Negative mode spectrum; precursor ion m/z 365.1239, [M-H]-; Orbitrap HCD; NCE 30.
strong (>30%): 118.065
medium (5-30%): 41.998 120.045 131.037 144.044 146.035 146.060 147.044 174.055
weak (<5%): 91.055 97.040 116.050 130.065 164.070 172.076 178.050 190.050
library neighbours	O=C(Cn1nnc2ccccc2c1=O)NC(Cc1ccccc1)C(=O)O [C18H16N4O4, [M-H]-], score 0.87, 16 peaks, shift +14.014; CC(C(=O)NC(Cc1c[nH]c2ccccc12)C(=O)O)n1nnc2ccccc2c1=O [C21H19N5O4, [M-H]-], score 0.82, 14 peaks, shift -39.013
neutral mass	366.1328
candidate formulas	C12H15FN10O3 (-0.2 ppm), C9H24F2N6O3S2 (-2.1 ppm), C19H23FO4S (+2.9 ppm), C22H20ClFN2 (+3.5 ppm), C19H18N4O4 (-4.4 ppm); 51 CHNOPSFCl formulas within 5 ppm
formula	C19H18N4O4
rdbe	13
smiles	CC(C(=O)NC(Cc1ccccc1)C(=O)O)n1nnc2ccccc2c1=O
